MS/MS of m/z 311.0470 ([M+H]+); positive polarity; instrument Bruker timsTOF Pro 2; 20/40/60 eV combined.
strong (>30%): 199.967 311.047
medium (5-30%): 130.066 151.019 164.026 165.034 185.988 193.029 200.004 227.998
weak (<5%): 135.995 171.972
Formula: C13H12Cl2N4O. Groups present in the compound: amide; benzene ring; aryl chloride. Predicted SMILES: Cn1nncc1C(=O)N1CCCc2cc(Cl)cc(Cl)c21.
